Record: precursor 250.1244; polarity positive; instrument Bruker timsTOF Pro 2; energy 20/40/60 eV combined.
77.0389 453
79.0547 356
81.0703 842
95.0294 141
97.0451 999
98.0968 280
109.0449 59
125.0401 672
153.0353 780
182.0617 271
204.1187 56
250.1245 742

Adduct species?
[M+H]+
Elemental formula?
C14H16FNO2
Which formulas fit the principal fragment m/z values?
153.0353 C8H6FO2+, 125.0401 C7H6FO+, 97.0451 C6H6F+, 81.0703 C6H9+, 77.0389 C6H5+
Any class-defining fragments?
109.0449 = fluorobenzyl; 77.0389 = phenyl
Functional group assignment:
carboxylic acid; tertiary amine; benzene ring; pyrrolidine; aryl fluoride
Predicted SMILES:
CC12CC(CN1C(C(=O)O)c1ccc(F)cc1)C2
